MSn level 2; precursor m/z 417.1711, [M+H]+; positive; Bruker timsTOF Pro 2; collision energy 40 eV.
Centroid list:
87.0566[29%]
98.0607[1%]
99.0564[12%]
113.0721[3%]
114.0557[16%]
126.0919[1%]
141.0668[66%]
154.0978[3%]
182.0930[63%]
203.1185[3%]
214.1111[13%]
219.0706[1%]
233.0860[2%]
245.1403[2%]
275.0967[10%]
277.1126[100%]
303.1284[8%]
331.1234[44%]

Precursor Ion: C19H25N6O3S+
Formula: C19H24N6O3S
Groups: amide; aniline nitrogen; urea; thioether; benzene ring; morpholine
Smiles: Cc1ccc(-n2c(SC(C)C(=O)N3CCNC3=O)nnc2N2CCOCC2)cc1
